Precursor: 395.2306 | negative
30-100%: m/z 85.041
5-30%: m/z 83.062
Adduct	[M+HCOO]-
Candidate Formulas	C18H30N4O3 (+1.7 ppm), C16H32F2N4S (+2.3 ppm), C17H35ClN2O3 (-3.5 ppm), C13H31ClN8O (+4.2 ppm), C15H34N4O3S (-7.9 ppm); 20 CHNOPSFCl formulas within 10 ppm
Formula	C18H30N4O3
Fragments	85.041 C3H5N2O-; 83.062 C4H7N2-
Smiles	CCC(CC)c1cc(C(=O)NCCNC(=O)NC2CCCCC2)on1
Instrument	Bruker timsTOF Pro 2
Collision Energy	60 eV
Ccs	204.6
